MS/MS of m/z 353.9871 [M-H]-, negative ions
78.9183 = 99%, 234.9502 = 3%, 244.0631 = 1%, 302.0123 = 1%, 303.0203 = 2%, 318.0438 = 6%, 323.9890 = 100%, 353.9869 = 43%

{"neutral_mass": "354.9956", "formula": "C16H10BrN3O2", "fragments": "323.9890 C16H9BrN2O-; 78.9183 Br-", "class": "Indoles and derivatives / Hydroxyindoles", "groups": "benzene ring; indole; aryl bromide", "smiles": "O=Nc1c(-c2c(O)[nH]c3cc(Br)ccc23)[nH]c2ccccc12", "instrument": "Orbitrap ID-X", "collision_energy": "NCE 20/30/60 merged"}
